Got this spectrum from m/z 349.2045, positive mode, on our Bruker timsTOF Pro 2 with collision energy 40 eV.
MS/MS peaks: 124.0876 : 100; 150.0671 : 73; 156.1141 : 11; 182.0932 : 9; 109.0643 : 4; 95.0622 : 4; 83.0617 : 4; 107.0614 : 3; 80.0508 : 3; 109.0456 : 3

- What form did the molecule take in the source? [M+H]+
- Formula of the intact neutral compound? C18H25FN4O2
- Give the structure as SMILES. COCCc1cc(NC(=O)NCC(C)(C)c2ccccc2F)n(C)n1
